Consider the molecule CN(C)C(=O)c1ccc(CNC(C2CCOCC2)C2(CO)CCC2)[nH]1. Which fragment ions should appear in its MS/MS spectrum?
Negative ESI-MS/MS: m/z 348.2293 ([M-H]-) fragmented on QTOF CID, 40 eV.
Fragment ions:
data <- data.frame(x = c(82.066, 112.076, 121.102, 133.103, 137.071, 138.129, 149.071, 151.088, 166.099, 198.148, 262.156, 348.232),
  y = c(43, 4, 9, 4, 12, 100, 4, 27, 4, 7, 13, 12),
  ion = c("C5H8N-", "C6H10NO-", "C9H13-", "C10H13-", "C7H9N2O-", "C9H16N-", "C8H9N2O-", "C8H11N2O-", "C8H12N3O-", "C11H20NO2-", "C14H20N3O2-", NA))
CCS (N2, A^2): 188.2
